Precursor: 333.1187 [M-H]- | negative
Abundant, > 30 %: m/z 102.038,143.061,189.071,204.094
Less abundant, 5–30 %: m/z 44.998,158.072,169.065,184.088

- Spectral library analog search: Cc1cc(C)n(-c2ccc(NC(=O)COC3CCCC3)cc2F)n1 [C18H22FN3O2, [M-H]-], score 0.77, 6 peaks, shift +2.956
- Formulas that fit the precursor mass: C14H21F2N2O3P (+0.6 ppm), C16H19FN4OS (-1.1 ppm), C11H22F3N2O4P (-2.8 ppm), C11H23FO10 (-4.6 ppm), C13H26ClF2O3P (-4.9 ppm); 32 CHNOPSFCl formulas within 5 ppm
- Formula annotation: C16H19FN4OS
- Elemental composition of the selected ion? C16H18FN4OS-
- Key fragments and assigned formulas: 204.094 C11H11FN3-, 184.088 C11H10N3-, 169.065 C10H7N3-, 102.038 C4H8NS-
- SMILES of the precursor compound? Cc1cc(C)n(-c2ccc(NC(=O)N3CCSCC3)cc2F)n1
- Instrument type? Orbitrap ID-X
- Energy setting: NCE 60%
